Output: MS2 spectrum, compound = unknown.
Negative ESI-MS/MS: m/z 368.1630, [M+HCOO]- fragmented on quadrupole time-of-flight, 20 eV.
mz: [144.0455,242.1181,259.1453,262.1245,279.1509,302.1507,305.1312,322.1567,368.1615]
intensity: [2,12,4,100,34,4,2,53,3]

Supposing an [M+HCOO]- ion, M works out to 368.1630 - 44.9982 = 323.1648 Da.
Elemental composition C16H22FN3O3 (+0.9 ppm, RDBE 7), picked from 27 formulas within 10 ppm.
Key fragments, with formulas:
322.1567 C16H21FN3O3-, loss of formic acid from the adduct (CH2O2)
302.1507 C16H20N3O3-, loss of CH3FO2
279.1509 C15H20FN2O2-, loss of C2H3NO3
262.1245 C15H17FNO2-, loss of C2H6N2O3
259.1453 C15H19N2O2-, loss of C2H4FNO3
242.1181 C15H16NO2-, loss of C2H7FN2O3
Assign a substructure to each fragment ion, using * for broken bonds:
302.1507 *c1ccccc1C(CC(=O)NC(C)C1CCCO1)NC(N)=O
279.1509 *NC(CC(=O)NC(C)C1CCCO1)c1ccccc1F
262.1245 *C(CC(=O)NC(C)C1CCCO1)c1ccccc1F
259.1453 *NC(CC(=O)NC(C)C1CCCO1)c1ccccc1*
Answer: 3-(carbamoylamino)-3-(2-fluorophenyl)-N-[1-(oxolan-2-yl)ethyl]propanamide; C16H22FN3O3; CC(NC(=O)CC(NC(N)=O)c1ccccc1F)C1CCCO1
